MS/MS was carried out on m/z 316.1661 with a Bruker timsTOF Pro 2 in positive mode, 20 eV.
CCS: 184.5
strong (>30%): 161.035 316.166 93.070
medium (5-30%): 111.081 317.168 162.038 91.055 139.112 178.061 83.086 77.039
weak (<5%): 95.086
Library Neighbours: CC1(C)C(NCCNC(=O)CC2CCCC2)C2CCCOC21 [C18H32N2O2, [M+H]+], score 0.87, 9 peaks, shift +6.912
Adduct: [M+H]+
Formula: C17H21N3O3
Fragments: 161.035 C8H5N2O2+; 139.112 C9H15O+; 111.081 C7H11O+; 93.070 C7H9+; 91.055 C7H7+
Diagnostic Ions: 77.039 = phenyl
Name: N-{3-ethoxyspiro[3.3]heptan-1-yl}-2-oxo-2,3-dihydro-1H-1,3-benzodiazole-5-carboxamide
Smiles: CCOC1CC(NC(=O)c2ccc3[nH]c(=O)[nH]c3c2)C12CCC2
